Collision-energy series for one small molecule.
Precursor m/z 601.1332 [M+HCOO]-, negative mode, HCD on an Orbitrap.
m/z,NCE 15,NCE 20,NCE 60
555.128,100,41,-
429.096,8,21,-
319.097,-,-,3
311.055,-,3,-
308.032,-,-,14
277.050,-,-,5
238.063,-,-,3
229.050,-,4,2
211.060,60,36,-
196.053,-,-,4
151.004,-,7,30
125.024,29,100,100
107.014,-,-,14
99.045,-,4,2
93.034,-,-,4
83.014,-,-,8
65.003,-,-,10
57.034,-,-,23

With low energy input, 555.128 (C31H23O10-) is the prominent product ion; with high energy input, 125.024 (C6H5O3-) is.
Exercise: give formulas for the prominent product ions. 555.128 C31H23O10-; 429.096 C25H17O7-; 308.032 C17H8O6-; 151.004 C7H3O4-; 125.024 C6H5O3-; 107.014 C6H3O2-; 65.003 C4HO-; 57.034 C3H5O-
Neutral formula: C31H24O10
Biosynthetic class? Shikimates and Phenylpropanoids > Flavonoids > Flavanones
Substance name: Sikokianin C
Top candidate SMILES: c1c(O)cc2c(c1O)C(=O)C(C1C(=O)c3c(O)cc(O)cc3OC1c1ccc(O)cc1)C(c1ccc(OC)cc1)O2
Family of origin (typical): Thymelaeaceae
